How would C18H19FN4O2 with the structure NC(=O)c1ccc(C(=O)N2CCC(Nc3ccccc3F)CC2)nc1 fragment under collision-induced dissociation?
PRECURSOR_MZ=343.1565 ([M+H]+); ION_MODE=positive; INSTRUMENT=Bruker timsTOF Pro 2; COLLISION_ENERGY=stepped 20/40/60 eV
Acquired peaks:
tall (30-100%): 121.040; 149.035; 232.109
medium (5-30%): 78.035; 84.082; 139.051; 178.062; 260.084; 343.158
short (0-5%): 167.045
